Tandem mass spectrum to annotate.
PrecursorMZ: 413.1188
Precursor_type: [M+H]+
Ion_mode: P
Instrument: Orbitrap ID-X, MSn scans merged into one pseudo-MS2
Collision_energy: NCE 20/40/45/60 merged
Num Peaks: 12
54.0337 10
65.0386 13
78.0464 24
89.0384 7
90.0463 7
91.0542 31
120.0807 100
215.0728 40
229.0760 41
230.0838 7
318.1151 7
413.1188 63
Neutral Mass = 412.1118
Fragments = 318.1151 C18H13FN5+, 230.0838 C11H9FN5+, 215.0728 C11H8FN4+, 91.0542 C7H7+, 89.0384 C7H5+
Diagnostic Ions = 91.0542 = benzyl/tropylium
Formula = C19H17FN6O2S
Rdbe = 14
Smiles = CNS(=O)(=O)c1ccc(CNc2ccc3nnc(-c4ccccc4F)n3n2)cc1
